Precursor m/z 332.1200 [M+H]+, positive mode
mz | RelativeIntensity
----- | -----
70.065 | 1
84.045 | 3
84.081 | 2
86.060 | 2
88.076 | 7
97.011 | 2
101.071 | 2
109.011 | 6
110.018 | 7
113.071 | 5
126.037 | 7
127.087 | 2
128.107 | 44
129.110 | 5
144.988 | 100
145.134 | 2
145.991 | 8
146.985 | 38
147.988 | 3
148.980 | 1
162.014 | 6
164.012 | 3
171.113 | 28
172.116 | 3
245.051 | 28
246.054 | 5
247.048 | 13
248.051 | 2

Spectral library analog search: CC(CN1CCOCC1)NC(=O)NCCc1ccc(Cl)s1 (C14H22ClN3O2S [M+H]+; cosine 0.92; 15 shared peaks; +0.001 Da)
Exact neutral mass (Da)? 331.1121
Formulas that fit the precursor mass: C14H22ClN3O2S (+1.8 ppm), C9H22N3O8P (-5.2 ppm), C10H26N3O3PS2 (-7.8 ppm); 60 CHNOPSFCl formulas within 10 ppm
What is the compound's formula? C14H22ClN3O2S
Losses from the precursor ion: C4H9NO (morpholine) to 245.051
Write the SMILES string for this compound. CC(CNC(=O)NCCc1ccc(Cl)s1)N1CCOCC1
Which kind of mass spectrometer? Bruker timsTOF Pro 2
CE: 40 eV
Collision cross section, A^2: 168.9
